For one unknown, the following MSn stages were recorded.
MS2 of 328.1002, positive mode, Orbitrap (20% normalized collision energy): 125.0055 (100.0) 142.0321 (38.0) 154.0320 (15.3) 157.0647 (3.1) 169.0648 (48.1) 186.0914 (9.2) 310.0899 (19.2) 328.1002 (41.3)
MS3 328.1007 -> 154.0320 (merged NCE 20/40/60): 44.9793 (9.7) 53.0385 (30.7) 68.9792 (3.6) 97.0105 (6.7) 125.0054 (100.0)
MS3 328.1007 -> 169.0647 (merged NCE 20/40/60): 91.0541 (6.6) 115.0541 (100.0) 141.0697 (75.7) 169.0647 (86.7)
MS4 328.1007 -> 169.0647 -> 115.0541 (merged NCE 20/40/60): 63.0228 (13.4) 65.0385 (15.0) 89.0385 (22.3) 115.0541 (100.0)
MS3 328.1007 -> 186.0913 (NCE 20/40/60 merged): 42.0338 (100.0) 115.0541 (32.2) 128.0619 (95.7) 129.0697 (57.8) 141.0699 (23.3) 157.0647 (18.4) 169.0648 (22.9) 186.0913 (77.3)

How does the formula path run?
C18H18NO3S+ -(C11H10O2)-> C7H8NOS+
C18H18NO3S+ -(C6H9NO2S)-> C12H9O+ -(C3H2O)-> C9H7+
C18H18NO3S+ -(C6H6O2S)-> C12H12NO+
{"adduct": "[M+H]+", "formula": "C18H17NO3S", "smiles": "Cc1csc(C(=O)N2CCC3(CC2)OC(=O)c2ccccc23)c1"}
